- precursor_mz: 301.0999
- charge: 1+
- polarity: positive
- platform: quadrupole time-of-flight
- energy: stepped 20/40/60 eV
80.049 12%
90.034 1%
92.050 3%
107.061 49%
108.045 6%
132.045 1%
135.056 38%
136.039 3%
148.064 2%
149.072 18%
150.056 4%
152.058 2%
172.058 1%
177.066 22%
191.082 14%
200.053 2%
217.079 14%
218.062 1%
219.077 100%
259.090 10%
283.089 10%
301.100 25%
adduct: [M+H]+
neutral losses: H2O (water) to 283.089, C2H2O (ketene) to 259.090
formula: C13H14F2N2O4
smiles: CC(=O)Nc1cc(NC(C)=O)cc(C(=O)OCC(F)F)c1
